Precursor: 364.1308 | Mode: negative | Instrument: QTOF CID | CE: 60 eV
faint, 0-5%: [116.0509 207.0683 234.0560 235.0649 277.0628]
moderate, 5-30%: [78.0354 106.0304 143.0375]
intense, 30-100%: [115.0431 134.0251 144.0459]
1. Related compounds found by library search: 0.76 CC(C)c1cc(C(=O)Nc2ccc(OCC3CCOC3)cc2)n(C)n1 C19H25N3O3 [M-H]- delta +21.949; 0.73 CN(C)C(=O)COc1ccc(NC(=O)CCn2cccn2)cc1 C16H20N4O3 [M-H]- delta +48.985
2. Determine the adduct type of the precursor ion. [M-H]-
3. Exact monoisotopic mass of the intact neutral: 365.1376
4. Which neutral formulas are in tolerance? C20H19N3O4 (+1.4 ppm), C16H23F3NO3P (+3.6 ppm), C13H21F6N3S (+5.6 ppm), C14H24ClN3O6 (+7.4 ppm); 90 CHNOPSFCl formulas within 10 ppm
5. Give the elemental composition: C20H19N3O4
6. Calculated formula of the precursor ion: C20H18N3O4-
7. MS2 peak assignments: 144.0459 C9H6NO-; 143.0375 C9H5NO-; 134.0251 C7H4NO2-; 115.0431 C8H5N-; 106.0304 C6H4NO-; 78.0354 C5H4N-
8. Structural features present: amide; benzene ring; pyridine
9. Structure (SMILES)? [nH]1c(C(=O)Nc2ccc(OCC(=O)N(C)C)cc2)cc2ccccc2c1=O
10. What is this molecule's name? N-{4-[(dimethylcarbamoyl)methoxy]phenyl}-1-oxo-1,2-dihydroisoquinoline-3-carboxamide
